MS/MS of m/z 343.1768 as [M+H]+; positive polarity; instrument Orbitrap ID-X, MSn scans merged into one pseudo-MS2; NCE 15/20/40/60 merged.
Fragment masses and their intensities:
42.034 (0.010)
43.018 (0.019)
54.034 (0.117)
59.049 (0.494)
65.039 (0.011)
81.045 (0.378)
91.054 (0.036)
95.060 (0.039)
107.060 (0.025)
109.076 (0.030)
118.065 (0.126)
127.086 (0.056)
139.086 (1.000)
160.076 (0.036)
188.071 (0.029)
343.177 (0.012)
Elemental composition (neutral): C18H22N4O3. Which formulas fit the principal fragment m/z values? 160.076 C10H10NO+, 139.086 C7H11N2O+, 127.086 C6H11N2O+, 118.065 C8H8N+, 95.060 C5H7N2+, 81.045 C4H5N2+, 59.049 C3H7O+, 54.034 C3H4N+. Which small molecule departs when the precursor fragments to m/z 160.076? C8H13N3O2. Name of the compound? (2S)-1-acetyl-N-{[1-(2-methoxyethyl)-1H-pyrazol-4-yl]methyl}-2,3-dihydro-1H-indole-2-carboxamide. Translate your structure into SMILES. COCCn1cc(CNC(=O)C2Cc3ccccc3N2C(C)=O)cn1.
